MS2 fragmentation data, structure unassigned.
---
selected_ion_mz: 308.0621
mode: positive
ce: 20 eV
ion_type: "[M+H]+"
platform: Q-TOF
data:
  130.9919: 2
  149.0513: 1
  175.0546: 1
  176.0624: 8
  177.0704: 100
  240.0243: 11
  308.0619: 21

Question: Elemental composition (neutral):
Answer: C12H10FN5O2S
Question: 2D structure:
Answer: O=S(=O)(Nc1cc(F)ccc1-n1cccn1)c1cn[nH]c1
